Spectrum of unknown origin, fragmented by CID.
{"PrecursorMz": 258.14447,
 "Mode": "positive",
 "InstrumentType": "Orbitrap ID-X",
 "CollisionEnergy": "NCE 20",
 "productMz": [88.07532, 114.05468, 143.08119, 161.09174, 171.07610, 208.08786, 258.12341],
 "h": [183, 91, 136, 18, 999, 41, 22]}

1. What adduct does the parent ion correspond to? [M+H]+
2. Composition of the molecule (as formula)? C11H19N3O4
3. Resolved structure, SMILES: O=C(CNC(=O)N1CCOCC1)N1CCOCC1
